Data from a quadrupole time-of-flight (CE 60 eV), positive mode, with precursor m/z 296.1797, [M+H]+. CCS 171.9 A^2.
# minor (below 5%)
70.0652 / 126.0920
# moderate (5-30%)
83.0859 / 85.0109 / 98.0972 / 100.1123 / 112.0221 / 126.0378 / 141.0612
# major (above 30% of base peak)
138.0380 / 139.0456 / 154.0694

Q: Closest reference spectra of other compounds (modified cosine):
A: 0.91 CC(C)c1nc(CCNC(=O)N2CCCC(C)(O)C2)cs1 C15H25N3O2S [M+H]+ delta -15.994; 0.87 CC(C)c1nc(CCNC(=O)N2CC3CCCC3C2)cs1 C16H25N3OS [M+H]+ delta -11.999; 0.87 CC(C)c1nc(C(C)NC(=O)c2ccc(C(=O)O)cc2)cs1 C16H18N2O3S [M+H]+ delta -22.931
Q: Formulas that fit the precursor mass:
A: C15H25N3OS (+2.0 ppm), C14H27ClFNO2 (+3.3 ppm), C14H30ClNOS (-4.2 ppm), C12H29N3OS2 (-9.4 ppm); 16 CHNOPSFCl formulas within 10 ppm
Q: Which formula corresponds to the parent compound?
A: C15H25N3OS
Q: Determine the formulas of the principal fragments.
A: 154.0694 C8H12NS+; 139.0456 C7H9NS+; 138.0380 C7H8NS+
Q: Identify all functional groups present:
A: urea; piperidine; thiazole
Q: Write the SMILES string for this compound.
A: CC(C)c1nc(CCNC(=O)N2CCCCC2C)cs1
Q: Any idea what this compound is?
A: 2-methyl-N-{2-[2-(propan-2-yl)-1,3-thiazol-4-yl]ethyl}piperidine-1-carboxamide
